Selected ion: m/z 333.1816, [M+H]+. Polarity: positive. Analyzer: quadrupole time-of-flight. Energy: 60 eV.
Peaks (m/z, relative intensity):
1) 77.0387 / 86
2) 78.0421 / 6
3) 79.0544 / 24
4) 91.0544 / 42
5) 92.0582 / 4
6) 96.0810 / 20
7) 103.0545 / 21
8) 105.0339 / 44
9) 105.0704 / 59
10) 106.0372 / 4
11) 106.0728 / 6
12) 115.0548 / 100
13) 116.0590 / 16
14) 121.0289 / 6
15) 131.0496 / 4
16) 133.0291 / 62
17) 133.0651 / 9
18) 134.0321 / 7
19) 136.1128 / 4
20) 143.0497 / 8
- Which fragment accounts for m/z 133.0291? C8H5O2+
- Name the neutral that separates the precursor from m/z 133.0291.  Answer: C10H20N2O2
- Characteristic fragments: 105.0339 = benzoyl; 77.0387 = phenyl
- Molecular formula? C18H24N2O4
- Double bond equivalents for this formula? 8
- Structure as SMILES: CNC(=O)CC1(O)CCCN(C(=O)c2ccccc2OC2CC2)C1
